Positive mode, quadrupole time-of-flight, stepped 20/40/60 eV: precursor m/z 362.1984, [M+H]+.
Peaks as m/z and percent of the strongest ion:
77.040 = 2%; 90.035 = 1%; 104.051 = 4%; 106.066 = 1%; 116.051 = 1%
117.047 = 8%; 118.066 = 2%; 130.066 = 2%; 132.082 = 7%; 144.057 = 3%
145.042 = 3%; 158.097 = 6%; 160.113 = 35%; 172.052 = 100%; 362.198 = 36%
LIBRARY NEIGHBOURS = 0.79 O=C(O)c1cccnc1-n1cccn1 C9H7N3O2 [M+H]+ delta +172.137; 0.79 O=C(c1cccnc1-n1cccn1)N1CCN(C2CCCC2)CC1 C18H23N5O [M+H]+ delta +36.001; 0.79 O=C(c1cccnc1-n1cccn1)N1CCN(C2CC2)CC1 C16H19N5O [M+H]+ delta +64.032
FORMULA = C21H23N5O
FRAGMENTS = 172.052 C9H6N3O+, 160.113 C11H14N+, 158.097 C11H12N+, 132.082 C9H10N+, 117.047 C7H5N2+
GROUPS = amide; aniline nitrogen; benzene ring; pyridine; piperidine; pyrazole
SMILES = CN(C(=O)c1cccnc1-n1cccn1)C1CCCN(c2ccccc2)C1
